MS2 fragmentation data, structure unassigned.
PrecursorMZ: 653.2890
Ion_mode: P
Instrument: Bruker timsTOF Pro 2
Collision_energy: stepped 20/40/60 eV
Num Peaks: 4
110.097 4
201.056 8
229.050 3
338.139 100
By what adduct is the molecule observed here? [2M+Na]+
From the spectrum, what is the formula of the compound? C16H18FN5O
SMILES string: O=C(Nc1ccn(-c2ncccc2F)n1)C12CCCN1CCC2
